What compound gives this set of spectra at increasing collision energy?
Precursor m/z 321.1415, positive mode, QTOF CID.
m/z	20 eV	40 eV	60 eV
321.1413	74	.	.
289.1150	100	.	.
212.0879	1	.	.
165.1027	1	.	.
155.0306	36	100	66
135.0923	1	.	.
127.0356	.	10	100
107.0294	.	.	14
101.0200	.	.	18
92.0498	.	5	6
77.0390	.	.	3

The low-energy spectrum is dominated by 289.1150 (C16H15F2N2O+), the high-energy spectrum by 127.0356 (C7H5F2+).
Precursor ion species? [M+H]+. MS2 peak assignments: 289.1150 C16H15F2N2O+; 155.0306 C8H5F2O+; 127.0356 C7H5F2+; 107.0294 C7H4F+. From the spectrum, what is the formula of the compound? C17H18F2N2O2. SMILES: COCCN(Cc1ccccn1)C(=O)c1cc(F)c(C)cc1F. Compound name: 2,5-difluoro-N-(2-methoxyethyl)-4-methyl-N-[(pyridin-2-yl)methyl]benzamide.
